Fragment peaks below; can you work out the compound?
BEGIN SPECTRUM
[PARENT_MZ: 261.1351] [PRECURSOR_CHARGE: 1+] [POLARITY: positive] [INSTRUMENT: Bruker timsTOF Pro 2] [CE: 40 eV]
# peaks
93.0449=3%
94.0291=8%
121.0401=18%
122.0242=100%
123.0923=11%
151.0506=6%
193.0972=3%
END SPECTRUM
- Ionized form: [M+H]+
- Neutral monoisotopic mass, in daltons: 260.1273
- Major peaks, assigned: 151.0506 C7H7N2O2+, 123.0923 C7H11N2+, 122.0242 C6H4NO2+, 121.0401 C6H5N2O+, 94.0291 C5H4NO+
- What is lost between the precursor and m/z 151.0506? C6H10N2
- Which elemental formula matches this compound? C13H16N4O2
- Molecular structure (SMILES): CC(CNC(=O)c1cccnc1O)Cn1cccn1
